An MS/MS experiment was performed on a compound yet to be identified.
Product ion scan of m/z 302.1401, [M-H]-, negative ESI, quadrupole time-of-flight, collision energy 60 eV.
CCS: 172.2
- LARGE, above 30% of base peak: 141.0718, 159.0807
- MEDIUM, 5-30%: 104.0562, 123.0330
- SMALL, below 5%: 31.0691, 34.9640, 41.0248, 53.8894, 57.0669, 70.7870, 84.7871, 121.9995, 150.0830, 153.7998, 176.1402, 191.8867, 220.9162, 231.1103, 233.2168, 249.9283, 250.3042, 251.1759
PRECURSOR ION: C17H20NO4-
FRAGMENTS: 159.0807 C11H11O-, 141.0718 C11H9-, 123.0330 C6H5NO2-
FORMULA: C17H21NO4
RDBE: 8
GROUPS: carboxylic acid, amide, benzene ring
SMILES: C1(C(=O)O)CC1C(=O)NCC1(c2ccccc2)CCOCC1
